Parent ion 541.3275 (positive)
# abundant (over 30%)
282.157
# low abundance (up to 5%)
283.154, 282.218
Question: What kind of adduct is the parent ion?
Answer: [2M+Na]+
Question: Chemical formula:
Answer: C15H21N3O
Question: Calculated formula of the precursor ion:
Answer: C30H42N6NaO2+
Question: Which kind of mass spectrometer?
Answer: Bruker timsTOF Pro 2
Question: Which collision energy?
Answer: 20/40/60 eV combined
Question: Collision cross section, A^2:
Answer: 239.0
